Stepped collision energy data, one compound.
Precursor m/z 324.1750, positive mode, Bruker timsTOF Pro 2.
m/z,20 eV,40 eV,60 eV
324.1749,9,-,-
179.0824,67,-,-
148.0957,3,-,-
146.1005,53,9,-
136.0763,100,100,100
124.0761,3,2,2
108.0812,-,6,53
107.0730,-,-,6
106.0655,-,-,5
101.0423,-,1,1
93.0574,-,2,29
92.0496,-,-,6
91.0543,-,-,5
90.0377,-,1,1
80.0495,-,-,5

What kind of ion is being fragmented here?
[M+H]+
Fragment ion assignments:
179.0824 C9H11N2O2+, 146.1005 C7H16NS+, 136.0763 C8H10NO+, 108.0812 C7H10N+, 93.0574 C6H7N+
Which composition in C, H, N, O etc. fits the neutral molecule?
C16H25N3O2S
Structural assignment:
C(=O)(NCc1c(C)cc(C)[nH]c1=O)N1CCSC(C(C)C)C1
